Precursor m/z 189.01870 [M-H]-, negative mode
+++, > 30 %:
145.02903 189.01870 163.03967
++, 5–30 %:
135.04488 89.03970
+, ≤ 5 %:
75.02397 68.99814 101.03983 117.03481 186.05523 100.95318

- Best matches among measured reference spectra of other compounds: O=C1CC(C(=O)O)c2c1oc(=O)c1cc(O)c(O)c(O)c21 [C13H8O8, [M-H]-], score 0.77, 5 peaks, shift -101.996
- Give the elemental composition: C10H6O4
- Main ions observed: 145.02903 C9H5O2-
- Which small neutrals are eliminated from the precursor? CO2 (carbon dioxide) to 145.02903
- Structure, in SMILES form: O=C(O)c1ccc2c(=O)ccoc2c1
- Instrument: Orbitrap ID-X
- Collision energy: merged NCE 15/20/60
